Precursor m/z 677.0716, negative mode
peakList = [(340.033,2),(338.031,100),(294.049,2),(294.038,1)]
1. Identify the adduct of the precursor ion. [2M-H]-
2. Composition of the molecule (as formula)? C12H12F3NO5S
3. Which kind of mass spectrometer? Bruker timsTOF Pro 2
4. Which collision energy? 20 eV
5. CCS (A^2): 224.0
